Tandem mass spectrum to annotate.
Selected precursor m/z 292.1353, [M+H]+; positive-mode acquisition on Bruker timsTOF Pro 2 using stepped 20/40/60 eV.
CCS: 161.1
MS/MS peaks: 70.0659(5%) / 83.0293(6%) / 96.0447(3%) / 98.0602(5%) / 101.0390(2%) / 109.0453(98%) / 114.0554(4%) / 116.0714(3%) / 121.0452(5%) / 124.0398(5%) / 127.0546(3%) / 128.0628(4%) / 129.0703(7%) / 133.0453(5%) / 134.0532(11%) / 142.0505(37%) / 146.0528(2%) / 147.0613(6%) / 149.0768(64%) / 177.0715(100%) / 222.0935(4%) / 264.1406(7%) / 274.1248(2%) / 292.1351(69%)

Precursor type [M+H]+; M(neutral) = 292.1353 - 1.0073 = 291.1280 Da.
22 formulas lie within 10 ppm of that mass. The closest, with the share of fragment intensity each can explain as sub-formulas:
C16H18FNO3 +3.3 ppm, 100%
C10H19FN5O2P +6.8 ppm, 84%
C9H15F2N7O2 +8.6 ppm, 86%
C16H18FNO3 is favoured by the fragmentation data (+3.3 ppm; RDBE 8).
Sub-formulas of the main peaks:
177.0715 C11H10FO+, loss of C5H9NO2
149.0768 C10H10F+, loss of C6H9NO3
142.0505 C6H8NO3+, loss of C10H11F
134.0532 C9H7F+, loss of C7H12NO3
109.0453 C7H6F+, loss of C9H13NO3; fluorobenzyl
Substructure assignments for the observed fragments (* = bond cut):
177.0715 *C(=O)C1(Cc2ccccc2F)CC1
149.0768 *C1(Cc2ccccc2F)CC1
142.0505 *C(=O)N1CCC(C(=O)O)C1
109.0453 *Cc1ccccc1F
Our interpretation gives 1-{1-[(2-fluorophenyl)methyl]cyclopropanecarbonyl}pyrrolidine-3-carboxylic acid (C16H18FNO3): C1(C(=O)O)CCN(C(=O)C2(Cc3ccccc3F)CC2)C1
